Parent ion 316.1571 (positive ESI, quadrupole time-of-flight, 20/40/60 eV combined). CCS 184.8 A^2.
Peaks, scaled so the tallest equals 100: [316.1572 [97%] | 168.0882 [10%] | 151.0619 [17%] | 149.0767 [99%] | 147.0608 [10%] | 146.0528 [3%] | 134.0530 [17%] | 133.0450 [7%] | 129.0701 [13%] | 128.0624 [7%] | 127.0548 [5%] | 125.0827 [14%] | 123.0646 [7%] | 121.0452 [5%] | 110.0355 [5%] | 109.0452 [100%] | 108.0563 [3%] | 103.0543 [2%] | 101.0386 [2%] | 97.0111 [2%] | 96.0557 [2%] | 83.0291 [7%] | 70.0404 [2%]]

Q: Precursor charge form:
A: [M+H]+
Q: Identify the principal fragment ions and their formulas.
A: 151.0619 C6H7N4O+; 149.0767 C10H10F+; 134.0530 C9H7F+; 125.0827 C5H9N4+; 109.0452 C7H6F+
Q: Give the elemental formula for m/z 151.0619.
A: C6H7N4O+
Q: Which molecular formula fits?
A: C16H18FN5O
Q: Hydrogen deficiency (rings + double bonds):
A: 10
Q: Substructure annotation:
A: urea; benzene ring; aryl fluoride
Q: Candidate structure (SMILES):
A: O=C(NC1CC(c2ccc(F)cc2)C1)N1CCn2ncnc2C1
